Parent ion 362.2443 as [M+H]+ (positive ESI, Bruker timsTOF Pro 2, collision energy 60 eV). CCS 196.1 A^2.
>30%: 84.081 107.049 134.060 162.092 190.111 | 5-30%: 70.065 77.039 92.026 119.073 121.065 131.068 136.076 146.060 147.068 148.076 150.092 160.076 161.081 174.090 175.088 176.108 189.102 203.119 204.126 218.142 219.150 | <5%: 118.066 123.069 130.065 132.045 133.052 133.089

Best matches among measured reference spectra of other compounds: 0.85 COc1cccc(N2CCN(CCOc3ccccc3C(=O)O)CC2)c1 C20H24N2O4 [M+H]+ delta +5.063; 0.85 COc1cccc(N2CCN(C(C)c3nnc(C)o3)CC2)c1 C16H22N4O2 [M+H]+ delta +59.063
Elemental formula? C20H31N3O3
Precursor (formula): C20H32N3O3+
Assign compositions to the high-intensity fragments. 162.092 C10H12NO+; 134.060 C8H8NO+; 84.081 C5H10N+
Structure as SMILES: c1cc(OC)cc(N2CCN(C(C)C(=O)N3CC(C)OC(C)C3)CC2)c1
